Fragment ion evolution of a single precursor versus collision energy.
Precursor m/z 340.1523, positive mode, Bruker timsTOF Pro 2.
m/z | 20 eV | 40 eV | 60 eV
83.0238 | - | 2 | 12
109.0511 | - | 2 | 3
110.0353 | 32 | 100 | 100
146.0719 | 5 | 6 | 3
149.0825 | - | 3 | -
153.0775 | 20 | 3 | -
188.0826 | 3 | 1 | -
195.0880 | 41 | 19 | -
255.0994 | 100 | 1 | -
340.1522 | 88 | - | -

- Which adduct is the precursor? [M+H]+
- Annotated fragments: 195.0880 C8H11N4O2+, 153.0775 C6H9N4O+, 110.0353 C4H4N3O+
- Formula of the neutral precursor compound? C16H17N7O2
- Enter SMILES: Cn1cnc(C(=O)N2CCOCC2c2ncnn2-c2ccccc2)n1
